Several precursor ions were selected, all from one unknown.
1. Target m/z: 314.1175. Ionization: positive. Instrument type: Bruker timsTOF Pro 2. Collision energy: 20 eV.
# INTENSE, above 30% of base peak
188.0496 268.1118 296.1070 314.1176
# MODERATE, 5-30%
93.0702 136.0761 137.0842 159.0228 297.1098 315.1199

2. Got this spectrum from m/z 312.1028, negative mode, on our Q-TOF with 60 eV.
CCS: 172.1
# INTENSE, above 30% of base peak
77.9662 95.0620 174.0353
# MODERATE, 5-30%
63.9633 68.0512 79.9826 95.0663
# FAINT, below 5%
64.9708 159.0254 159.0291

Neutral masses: 313.1102 from 314.1175 as [M+H]+; 313.1101 from 312.1028 as [M-H]-.
Formula	C13H19N3O4S
Fragments	from the [M+H]+ precursor, 296.1070 C13H18N3O3S+; 268.1118 C12H18N3O2S+; 188.0496 C6H10N3O2S+; 137.0842 C8H11NO+; 136.0761 C8H10NO+
Smiles	Cc1cnn(C)c1S(=O)(=O)N1CCC2(CC1)CC2C(=O)O
